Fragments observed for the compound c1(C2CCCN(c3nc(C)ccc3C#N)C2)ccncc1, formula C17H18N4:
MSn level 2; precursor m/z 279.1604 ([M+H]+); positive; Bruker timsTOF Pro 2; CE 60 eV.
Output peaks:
S (above 30% of base peak):
120.0813 [C8H10N+] / 130.0658 [C9H8N+] / 118.0655 [C8H8N+]
M (5-30%):
104.0500 [C7H6N+] / 117.0579 [C8H7N+] / 105.0578 [C7H7N+] / 92.0501 [C6H6N+] / 91.0549 [C7H7+] / 93.0578 [C6H7N+] / 90.0344 [C6H4N+] / 77.0395 [C6H5+]
Ion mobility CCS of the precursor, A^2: 168.3
